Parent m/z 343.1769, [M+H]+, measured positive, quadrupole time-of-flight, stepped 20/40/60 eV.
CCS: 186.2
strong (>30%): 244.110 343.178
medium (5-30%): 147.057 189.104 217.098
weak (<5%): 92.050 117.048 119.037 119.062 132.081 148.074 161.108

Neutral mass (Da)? 342.1692. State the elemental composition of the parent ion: C18H23N4O3+. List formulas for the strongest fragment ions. 244.110 C13H14N3O2+; 189.104 C11H13N2O+; 147.057 C8H7N2O+. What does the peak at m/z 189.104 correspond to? C11H13N2O+. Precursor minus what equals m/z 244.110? C5H9NO. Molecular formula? C18H22N4O3. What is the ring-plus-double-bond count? 10. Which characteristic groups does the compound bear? amide, alcohol, pyridine, piperidine, pyrrolidine, imidazole. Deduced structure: O=C(c1ccc2cncn2c1)N1CCCC(O)(C(=O)N2CCCC2)C1.
